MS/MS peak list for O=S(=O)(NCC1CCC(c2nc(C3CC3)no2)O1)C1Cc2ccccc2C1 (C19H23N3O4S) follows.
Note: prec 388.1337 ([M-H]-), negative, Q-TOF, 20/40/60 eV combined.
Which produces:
30-100%: [208.109]
5-30%: [126.056	272.071]
